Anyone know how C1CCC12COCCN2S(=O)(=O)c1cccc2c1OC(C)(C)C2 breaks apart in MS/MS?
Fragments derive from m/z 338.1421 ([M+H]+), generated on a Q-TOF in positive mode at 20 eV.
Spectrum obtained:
mz,intensity,formula
211.0428,21,C10H11O3S+
254.0852,100,C12H16NO3S+
256.0830,6,
272.0950,4,C12H18NO4S+
338.1418,9,C17H24NO4S+
Collision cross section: 169.3
